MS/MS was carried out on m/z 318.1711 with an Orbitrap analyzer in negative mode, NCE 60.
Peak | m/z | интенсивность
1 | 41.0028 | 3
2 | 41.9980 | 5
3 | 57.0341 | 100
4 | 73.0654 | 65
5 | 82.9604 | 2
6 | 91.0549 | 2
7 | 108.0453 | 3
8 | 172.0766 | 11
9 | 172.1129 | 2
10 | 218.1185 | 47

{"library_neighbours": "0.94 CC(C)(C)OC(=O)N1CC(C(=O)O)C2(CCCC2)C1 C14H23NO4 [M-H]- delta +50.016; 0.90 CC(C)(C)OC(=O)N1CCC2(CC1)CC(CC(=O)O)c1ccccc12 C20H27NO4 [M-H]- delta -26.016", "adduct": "[M-H]-", "neutral_mass": "319.1784", "formula": "C18H25NO4", "fragments": "218.1185 C13H16NO2-, 73.0654 C4H9O-, 57.0341 C3H5O-", "neutral_losses": "C5H8O2 (a Boc group, as isobutene + CO2) to 218.1185", "rdbe": "7", "smiles": "CC(C)(C)OC(=O)N1CCC(Cc2ccccc2)(C(=O)O)CC1"}
